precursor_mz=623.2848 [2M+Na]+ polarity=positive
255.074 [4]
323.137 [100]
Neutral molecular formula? C17H20N2O3. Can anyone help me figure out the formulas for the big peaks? 323.137 C17H20N2NaO3+, 255.074 C12H12N2NaO3+. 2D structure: COc1ccc(N(C(=O)c2cc(C)no2)C(C)C2CC2)cc1. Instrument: Bruker timsTOF Pro 2. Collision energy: stepped 20/40/60 eV. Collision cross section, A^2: 263.6.
